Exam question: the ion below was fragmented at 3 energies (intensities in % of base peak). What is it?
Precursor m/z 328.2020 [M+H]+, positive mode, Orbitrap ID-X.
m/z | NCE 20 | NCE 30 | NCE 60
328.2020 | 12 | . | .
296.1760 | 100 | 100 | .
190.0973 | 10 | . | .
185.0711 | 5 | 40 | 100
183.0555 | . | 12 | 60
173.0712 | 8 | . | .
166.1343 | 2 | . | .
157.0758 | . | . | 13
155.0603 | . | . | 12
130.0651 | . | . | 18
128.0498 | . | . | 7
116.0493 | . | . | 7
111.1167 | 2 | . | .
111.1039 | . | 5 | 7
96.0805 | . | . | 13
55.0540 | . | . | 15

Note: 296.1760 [C18H22N3O+] is the top peak at low CE, replaced by 185.0711 [C11H9N2O+] once the energy is high.
- State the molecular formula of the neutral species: C19H25N3O2
- Resolved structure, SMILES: COCc1c(C(=O)N2CC(C)CC(C)C2)cnn1-c1ccccc1
